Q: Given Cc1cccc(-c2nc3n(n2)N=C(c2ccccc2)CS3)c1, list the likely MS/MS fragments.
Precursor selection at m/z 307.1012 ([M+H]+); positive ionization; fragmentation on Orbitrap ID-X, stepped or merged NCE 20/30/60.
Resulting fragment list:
strong (>30%): 204.059 [C10H10N3S+] 307.101 [C17H15N4S+] 118.065 [C8H8N+]
medium (5-30%): 117.057 [C8H7N+] 87.001 59.990 58.995
weak (<5%): 175.032 [C9H7N2S+] 145.076 160.087 [C9H10N3+] 57.987 [C2H2S+]
